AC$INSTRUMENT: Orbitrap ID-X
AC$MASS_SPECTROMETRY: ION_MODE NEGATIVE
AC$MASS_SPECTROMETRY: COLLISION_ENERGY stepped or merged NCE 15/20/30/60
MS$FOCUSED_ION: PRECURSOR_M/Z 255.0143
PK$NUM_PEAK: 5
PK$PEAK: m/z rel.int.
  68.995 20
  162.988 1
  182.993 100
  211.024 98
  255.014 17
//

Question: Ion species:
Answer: [M-H]-
Question: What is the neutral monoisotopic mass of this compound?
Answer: 256.0226
Question: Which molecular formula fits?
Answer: C8H8ClF3N2O2
Question: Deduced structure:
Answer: Cc1c(Cl)c(C(F)(F)F)nn1C(C)C(=O)O
